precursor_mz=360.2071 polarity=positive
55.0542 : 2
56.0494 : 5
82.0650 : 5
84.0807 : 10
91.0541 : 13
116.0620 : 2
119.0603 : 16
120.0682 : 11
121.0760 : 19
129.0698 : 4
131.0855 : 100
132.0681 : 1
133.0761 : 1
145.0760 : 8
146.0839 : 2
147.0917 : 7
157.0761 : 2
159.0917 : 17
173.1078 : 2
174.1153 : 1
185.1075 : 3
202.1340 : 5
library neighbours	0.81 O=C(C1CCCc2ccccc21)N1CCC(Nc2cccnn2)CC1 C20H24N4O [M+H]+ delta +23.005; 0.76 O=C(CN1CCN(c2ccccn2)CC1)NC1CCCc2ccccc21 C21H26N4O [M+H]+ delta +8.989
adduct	[M+H]+
candidate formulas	C23H25N3O (+0.2 ppm), C15H26F5N3O (+0.6 ppm), C17H30ClF4N (-1.3 ppm), C12H28ClF2N7O (-3.8 ppm), C16H22FN9 (+4.5 ppm); 21 CHNOPSFCl formulas within 5 ppm
formula	C23H25N3O
fragments	159.0917 C10H11N2+, 147.0917 C9H11N2+, 145.0760 C9H9N2+, 131.0855 C10H11+, 119.0603 C7H7N2+, 91.0541 C7H7+, 84.0807 C5H10N+, 82.0650 C5H8N+
groups	amide, benzene ring, pyridine, piperidine
smiles	O=C(C1CCCc2ccccc21)N1CCC(c2c[nH]c3ncccc23)CC1
instrument	Orbitrap ID-X
collision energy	NCE 60%
